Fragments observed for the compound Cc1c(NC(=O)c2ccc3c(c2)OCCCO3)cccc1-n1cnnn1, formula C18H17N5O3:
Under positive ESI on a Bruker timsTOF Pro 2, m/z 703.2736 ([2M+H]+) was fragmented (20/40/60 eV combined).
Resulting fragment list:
[mz: 352.1411, int: 100; mz: 324.1352, int: 96; mz: 177.0549, int: 67; mz: 174.0669, int: 25; mz: 123.0436, int: 6; mz: 131.0599, int: 4]
Collision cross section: 270.5
